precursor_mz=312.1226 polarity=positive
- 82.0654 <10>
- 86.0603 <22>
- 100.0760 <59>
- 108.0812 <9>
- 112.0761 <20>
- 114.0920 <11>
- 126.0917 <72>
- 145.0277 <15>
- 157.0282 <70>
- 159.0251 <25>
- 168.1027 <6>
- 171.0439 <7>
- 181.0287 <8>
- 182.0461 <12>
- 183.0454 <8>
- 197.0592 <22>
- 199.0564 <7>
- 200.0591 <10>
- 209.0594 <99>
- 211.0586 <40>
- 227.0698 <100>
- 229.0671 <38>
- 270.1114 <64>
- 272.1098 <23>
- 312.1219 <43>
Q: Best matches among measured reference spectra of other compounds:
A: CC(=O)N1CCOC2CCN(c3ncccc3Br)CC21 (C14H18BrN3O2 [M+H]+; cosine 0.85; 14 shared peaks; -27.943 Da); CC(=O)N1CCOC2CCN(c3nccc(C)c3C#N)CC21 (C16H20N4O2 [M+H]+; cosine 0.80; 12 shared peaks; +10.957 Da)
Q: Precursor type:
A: [M+H]+
Q: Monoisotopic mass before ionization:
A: 311.1149
Q: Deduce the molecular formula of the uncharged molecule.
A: C13H18ClN5O2
Q: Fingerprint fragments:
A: 100.0760 = methylene-morpholinium
Q: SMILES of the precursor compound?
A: CC(=O)N1CCOC2CCN(c3ncnc(N)c3Cl)CC21
Q: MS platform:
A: Bruker timsTOF Pro 2
Q: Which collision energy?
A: 40 eV
Q: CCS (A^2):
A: 169.5
